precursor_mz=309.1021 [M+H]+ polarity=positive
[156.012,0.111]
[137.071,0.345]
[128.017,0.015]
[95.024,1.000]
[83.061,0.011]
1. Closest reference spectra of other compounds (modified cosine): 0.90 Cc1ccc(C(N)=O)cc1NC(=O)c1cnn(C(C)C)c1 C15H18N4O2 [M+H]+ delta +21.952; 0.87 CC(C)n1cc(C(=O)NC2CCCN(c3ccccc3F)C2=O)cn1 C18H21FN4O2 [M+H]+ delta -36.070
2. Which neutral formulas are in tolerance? C13H16N4O3S (+1.7 ppm), C7H19Cl2FN6O2 (+5.7 ppm), C7H18F2N4O5S (-5.8 ppm), C10H18Cl2N6O (+9.4 ppm), C11H15F3N4OS (+9.6 ppm); 54 CHNOPSFCl formulas within 10 ppm
3. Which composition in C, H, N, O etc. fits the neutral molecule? C13H16N4O3S
4. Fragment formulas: 156.012 C6H6NO2S+, 137.071 C7H9N2O+, 95.024 C4H3N2O+
5. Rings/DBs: 8
6. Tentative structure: Cc1nc(CNC(=O)c2ccn(C(C)C)n2)sc1C(=O)O
7. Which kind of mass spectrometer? Bruker timsTOF Pro 2
8. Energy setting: 40 eV
9. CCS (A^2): 175.4
